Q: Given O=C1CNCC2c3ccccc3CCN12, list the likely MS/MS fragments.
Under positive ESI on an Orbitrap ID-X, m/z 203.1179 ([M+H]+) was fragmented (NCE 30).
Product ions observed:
Masse 44.0495 Int. 12 C2H6N+ / Masse 72.0443 Int. 5 C3H6NO+ / Masse 132.0808 Int. 100 C9H10N+ / Masse 144.0810 Int. 8 C10H10N+ / Masse 146.0966 Int. 6 C10H12N+ / Masse 174.0918 Int. 40 C11H12NO+ / Masse 175.1234 Int. 19 C11H15N2+ / Masse 203.1185 Int. 15 C12H15N2O+
